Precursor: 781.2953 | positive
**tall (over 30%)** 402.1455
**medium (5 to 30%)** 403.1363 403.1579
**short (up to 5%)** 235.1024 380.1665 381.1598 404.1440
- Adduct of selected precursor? [2M+Na]+
- Molecular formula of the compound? C21H21N3O4
- Which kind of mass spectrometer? Bruker timsTOF Pro 2
- Which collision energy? 40 eV
- CCS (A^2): 275.6
